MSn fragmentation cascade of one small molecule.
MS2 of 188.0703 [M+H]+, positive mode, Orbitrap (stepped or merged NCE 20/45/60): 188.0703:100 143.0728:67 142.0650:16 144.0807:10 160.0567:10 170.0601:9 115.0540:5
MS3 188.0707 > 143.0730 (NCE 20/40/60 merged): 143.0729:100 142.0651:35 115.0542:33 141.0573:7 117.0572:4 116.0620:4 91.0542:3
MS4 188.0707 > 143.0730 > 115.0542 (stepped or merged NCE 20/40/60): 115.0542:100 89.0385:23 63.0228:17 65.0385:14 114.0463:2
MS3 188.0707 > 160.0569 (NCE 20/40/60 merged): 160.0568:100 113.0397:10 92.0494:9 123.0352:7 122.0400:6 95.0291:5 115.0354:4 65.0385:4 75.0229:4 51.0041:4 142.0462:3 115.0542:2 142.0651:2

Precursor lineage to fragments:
C11H10NO2+ -(CHO2)-> C10H9N+ -(CH2N)-> C9H7+
Question: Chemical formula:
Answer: C11H9NO2
Question: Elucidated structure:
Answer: O=C(O)Cc1ccc2cnccc2c1
Question: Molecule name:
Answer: 2-(isoquinolin-6-yl)acetic acid
